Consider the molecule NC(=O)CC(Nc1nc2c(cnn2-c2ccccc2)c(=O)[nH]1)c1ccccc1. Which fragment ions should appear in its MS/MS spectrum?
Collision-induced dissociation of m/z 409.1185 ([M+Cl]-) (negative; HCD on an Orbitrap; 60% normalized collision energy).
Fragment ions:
41.014 / 0.03; 41.998 / 0.02 CNO-; 65.014 / 0.14 C3HN2-; 65.998 / 0.07 C3NO-; 117.045 / 0.02; 141.045 / 0.23; 158.072 / 0.04; 183.067 / 0.09 C10H7N4-; 184.051 / 0.04; 226.073 / 1.00 C11H8N5O-
